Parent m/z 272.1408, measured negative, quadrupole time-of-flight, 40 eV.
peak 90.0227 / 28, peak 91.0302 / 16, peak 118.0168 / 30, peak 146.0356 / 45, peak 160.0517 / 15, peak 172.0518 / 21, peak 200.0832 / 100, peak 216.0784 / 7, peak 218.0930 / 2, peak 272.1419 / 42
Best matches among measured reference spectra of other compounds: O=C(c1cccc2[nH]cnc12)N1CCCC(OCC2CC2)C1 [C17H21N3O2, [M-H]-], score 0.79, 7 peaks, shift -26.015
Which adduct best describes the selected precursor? [M-H]-
State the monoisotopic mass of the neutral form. 273.1477
Which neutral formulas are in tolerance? C15H19N3O2 (+1.3 ppm), C12H20FN3O3 (-2.9 ppm), C10H20ClN7 (+4.4 ppm), C9H21F2N3O4 (-7.1 ppm); 12 CHNOPSFCl formulas within 10 ppm
Assigned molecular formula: C15H19N3O2
Composition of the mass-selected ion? C15H18N3O2-
What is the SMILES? N#Cc1cc(C(=O)N2CCCC(OCC3CC3)C2)c[nH]1
